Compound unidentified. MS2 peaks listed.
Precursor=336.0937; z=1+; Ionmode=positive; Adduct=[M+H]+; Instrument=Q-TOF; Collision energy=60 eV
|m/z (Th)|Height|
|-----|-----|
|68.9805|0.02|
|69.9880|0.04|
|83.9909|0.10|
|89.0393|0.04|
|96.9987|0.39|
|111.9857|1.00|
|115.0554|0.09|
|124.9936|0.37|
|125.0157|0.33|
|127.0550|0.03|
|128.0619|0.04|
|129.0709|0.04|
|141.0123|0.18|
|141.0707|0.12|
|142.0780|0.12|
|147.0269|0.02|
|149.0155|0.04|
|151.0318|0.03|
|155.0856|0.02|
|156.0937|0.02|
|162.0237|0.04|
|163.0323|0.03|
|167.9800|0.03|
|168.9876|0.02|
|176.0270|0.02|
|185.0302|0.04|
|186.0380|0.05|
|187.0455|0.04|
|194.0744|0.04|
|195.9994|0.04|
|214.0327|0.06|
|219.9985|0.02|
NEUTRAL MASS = 335.0859
FRAGMENTS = 141.0707 C11H9+, 141.0123 C5H5N2OS+, 125.0157 C7H6Cl+, 111.9857 C4H2NOS+, 96.9987 C4H3NS+
FORMULA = C16H18ClN3OS
RDBE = 9
SMILES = NCc1nc(C(=O)N2CCCC2Cc2ccccc2Cl)cs1
